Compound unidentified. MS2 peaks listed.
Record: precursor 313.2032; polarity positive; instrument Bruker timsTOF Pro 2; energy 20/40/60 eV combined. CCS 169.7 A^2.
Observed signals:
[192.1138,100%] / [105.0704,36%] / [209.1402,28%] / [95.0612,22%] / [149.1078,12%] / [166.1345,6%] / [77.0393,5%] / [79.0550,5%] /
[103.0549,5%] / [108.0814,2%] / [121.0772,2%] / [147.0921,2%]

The [M+H]+ assignment implies a neutral mass of 313.2032 - 1.0073 = 312.1959 Da.
Accurate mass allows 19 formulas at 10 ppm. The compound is C18H24N4O (+2.9 ppm, 9 rings plus double bonds).
Formulas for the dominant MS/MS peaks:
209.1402 C10H17N4O+, loss of C8H8
192.1138 C10H14N3O+, loss of C8H11N
166.1345 C9H16N3+, loss of C9H9NO
149.1078 C9H13N2+, loss of C9H12N2O
105.0704 C8H9+, loss of C10H16N4O
95.0612 C5H7N2+, loss of C13H18N2O
77.0393 C6H5+, loss of C12H20N4O; phenyl
Assign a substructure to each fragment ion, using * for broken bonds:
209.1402 *NC(=O)N1CCC(Cc2cnn(C)c2)C1
192.1138 *C(=O)N1CCC(Cc2cnn(C)c2)C1
166.1345 *N1CCC(Cc2cnn(C)c2)C1
149.1078 *CCC(C*)Cc1cnn(C)c1
So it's CC(NC(=O)N1CCC(Cc2cnn(C)c2)C1)c1ccccc1, which fits C18H24N4O.
